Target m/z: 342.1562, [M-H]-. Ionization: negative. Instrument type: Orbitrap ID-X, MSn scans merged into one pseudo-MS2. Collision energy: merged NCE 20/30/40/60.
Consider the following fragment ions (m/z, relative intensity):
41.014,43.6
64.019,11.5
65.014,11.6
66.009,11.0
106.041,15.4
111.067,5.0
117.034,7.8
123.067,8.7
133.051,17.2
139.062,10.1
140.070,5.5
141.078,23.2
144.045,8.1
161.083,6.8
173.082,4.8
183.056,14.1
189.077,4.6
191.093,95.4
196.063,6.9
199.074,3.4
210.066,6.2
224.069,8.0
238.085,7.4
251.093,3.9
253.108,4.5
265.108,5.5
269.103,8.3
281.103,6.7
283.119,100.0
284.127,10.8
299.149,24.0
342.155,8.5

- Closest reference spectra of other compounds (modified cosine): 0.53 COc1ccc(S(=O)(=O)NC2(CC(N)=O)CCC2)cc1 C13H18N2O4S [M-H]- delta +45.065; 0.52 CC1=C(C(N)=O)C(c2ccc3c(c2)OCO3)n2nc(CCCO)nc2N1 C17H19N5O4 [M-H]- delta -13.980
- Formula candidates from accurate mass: C17H21N5O3 (-2.8 ppm), C10H26FN7OS2 (+3.1 ppm), C11H26ClN5O5 (+3.6 ppm), C15H20F3N5O (+4.3 ppm); 20 CHNOPSFCl formulas within 5 ppm
- Formula: C17H21N5O3
- Identify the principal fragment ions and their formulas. 299.149 C16H19N4O2-, 283.119 C15H15N4O2-, 191.093 C9H11N4O-, 183.056 C11H7N2O-, 141.078 C5H9N4O-, 133.051 C6H5N4-, 106.041 C5H4N3-, 65.014 C3HN2-
- What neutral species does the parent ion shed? CHNO (isocyanic acid) to 299.149
- Which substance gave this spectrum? 2-(3-Hydroxypropyl)-7-(4-methoxyphenyl)-5-methyl-4,7-dihydro-[1,2,4]triazolo[1,5-a]pyrimidine-6-carboxamide
- Inferred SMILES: COc1ccc(C2C(C(N)=O)=C(C)Nc3nc(CCCO)nn32)cc1
